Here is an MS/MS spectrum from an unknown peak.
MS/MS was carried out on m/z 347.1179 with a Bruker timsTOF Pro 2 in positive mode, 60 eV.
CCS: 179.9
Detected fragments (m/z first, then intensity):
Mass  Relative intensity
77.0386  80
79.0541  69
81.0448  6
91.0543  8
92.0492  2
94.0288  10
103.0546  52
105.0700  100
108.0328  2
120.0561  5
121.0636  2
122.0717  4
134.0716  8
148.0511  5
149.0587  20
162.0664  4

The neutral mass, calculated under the [M+H]+ assumption, is 347.1179 - 1.0073 = 346.1106 Da.
Mass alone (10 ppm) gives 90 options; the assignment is C16H18N4O3S, error +1.9 ppm, RDBE 10.
The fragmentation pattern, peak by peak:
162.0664 C8H8N3O+, loss of C8H11NO2S
148.0511 C7H6N3O+, loss of C9H13NO2S
134.0716 C7H8N3+, loss of C9H11NO3S
120.0561 C6H6N3+, loss of C10H13NO3S
105.0700 C8H9+, loss of C8H10N4O3S
103.0546 C8H7+, loss of C8H12N4O3S
91.0543 C7H7+, loss of C9H12N4O3S
81.0448 C4H5N2+, loss of C12H14N2O3S
77.0386 C6H5+, loss of C10H14N4O3S; phenyl
Record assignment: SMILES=Cc1ccc(C)c(S(=O)(=O)NCCc2nnc(-c3ccco3)[nH]2)c1; formula=C16H18N4O3S
